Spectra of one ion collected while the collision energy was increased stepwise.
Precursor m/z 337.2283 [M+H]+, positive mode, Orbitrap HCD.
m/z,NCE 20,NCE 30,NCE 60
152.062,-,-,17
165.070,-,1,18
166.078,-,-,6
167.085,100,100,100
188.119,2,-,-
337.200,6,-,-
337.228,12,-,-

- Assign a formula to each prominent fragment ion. 167.085 C13H11+; 165.070 C13H9+
- Formula: C22H28N2O
- Annotated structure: CC(C)(C)NC(=O)C1CCN(C(c2ccccc2)c2ccccc2)C1
